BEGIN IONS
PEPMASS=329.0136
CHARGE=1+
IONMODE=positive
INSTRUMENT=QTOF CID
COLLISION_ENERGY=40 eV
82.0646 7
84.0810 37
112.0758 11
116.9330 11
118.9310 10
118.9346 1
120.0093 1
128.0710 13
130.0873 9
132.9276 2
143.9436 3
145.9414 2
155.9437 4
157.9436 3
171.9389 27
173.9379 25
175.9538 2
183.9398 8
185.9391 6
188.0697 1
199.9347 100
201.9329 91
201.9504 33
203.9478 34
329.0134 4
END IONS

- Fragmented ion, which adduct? [M+H]+
- Monoisotopic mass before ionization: 328.0059
- Elemental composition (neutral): C12H13BrN2O4
- RDBE: 7
- Can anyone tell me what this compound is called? 1-(5-bromo-6-oxo-1,6-dihydropyridine-3-carbonyl)-3-methylpyrrolidine-3-carboxylic acid
- Translate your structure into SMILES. CC1(C(=O)O)CCN(C(=O)c2c[nH]c(=O)c(Br)c2)C1
